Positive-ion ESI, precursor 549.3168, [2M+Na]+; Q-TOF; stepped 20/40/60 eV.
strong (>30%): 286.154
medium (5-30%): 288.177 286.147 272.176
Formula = C14H21N3O2
